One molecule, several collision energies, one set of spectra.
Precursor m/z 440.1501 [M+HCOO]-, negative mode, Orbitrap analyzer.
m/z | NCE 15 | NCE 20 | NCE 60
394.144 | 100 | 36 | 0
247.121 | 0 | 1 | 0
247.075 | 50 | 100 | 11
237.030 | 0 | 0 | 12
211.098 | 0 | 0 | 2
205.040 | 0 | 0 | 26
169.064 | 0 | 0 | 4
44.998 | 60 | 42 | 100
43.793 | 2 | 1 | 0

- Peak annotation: 394.144 C21H21ClN5O-, 247.075 C12H12ClN4-
- Identify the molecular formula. C21H22ClN5O
- Molecular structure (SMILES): O=C(NC(C)c1ccccc1)N1CCn2c(Cc3ccccc3Cl)nnc2C1
